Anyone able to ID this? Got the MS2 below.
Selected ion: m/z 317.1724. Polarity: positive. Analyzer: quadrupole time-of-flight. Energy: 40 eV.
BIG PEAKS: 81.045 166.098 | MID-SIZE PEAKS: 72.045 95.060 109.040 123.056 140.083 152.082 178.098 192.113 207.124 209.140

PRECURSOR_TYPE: [M+H]+
Neutral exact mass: 316.1648
Precursor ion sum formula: C15H21N6O2+
The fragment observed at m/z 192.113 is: C10H14N3O+
MolecularFormula: C15H20N6O2
double_bond_equivalents: 9
Substructure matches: amide; methoxy; aniline nitrogen; piperazine; pyrazole; pyrimidine
Please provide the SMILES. COc1cc(C)nc(N2CCN(C(=O)Cn3cccn3)CC2)n1
What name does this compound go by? 1-[4-(4-methoxy-6-methylpyrimidin-2-yl)piperazin-1-yl]-2-(1H-pyrazol-1-yl)ethan-1-one
